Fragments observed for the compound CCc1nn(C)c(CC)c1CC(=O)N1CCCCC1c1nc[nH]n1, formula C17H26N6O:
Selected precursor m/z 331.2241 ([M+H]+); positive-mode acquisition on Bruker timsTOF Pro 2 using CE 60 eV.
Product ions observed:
151.124 100 C9H15N2+
123.092 45 C7H11N2+
136.100 26 C8H12N2+
135.093 18 C8H11N2+
121.077 15 C7H9N2+
84.081 13 C5H10N+
Collision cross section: 183.1
